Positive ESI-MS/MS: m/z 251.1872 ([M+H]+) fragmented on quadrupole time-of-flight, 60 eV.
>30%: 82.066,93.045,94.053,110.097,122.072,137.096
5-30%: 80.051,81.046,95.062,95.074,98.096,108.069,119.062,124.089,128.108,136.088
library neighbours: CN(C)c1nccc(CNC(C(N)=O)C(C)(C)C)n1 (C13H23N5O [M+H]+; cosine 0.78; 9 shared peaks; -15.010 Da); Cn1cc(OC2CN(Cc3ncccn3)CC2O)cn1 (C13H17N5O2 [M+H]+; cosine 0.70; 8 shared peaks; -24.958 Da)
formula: C13H22N4O
smiles: CN(C)c1nccc(CN2CCC(C)(O)CC2)n1
